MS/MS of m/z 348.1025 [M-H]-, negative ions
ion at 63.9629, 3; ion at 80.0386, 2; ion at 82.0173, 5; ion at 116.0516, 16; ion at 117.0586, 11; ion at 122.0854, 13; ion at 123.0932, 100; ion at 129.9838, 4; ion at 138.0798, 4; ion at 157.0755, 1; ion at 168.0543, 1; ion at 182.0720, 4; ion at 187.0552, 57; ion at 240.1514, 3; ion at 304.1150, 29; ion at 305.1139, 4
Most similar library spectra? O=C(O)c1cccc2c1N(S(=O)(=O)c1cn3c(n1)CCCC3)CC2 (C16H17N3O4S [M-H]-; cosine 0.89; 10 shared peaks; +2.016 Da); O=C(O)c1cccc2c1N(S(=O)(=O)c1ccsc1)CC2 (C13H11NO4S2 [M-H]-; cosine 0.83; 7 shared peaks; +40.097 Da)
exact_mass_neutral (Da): 349.1096
Best-fit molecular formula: C16H19N3O4S
Which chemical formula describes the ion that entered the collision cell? C16H18N3O4S-
2D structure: CC(C)Cn1cnc(S(=O)(=O)N2CCc3cccc(C(=O)O)c32)c1
What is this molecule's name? 1-{[1-(2-methylpropyl)-1H-imidazol-4-yl]sulfonyl}-2,3-dihydro-1H-indole-7-carboxylic acid
Instrument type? Bruker timsTOF Pro 2
Which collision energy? 40 eV
Collision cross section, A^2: 178.6
